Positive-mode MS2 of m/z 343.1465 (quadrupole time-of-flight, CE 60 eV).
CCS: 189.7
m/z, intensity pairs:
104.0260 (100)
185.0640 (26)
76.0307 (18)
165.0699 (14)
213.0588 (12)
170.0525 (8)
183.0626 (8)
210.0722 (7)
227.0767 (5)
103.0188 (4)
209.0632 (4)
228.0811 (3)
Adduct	[M+H]+
Formula	C19H19FN2O3
Rdbe	11
Groups	amide, benzene ring, morpholine, aryl fluoride
Smiles	c1cc(C(=O)N2CCOCC2)ccc1C(=O)Nc1cccc(F)c1C
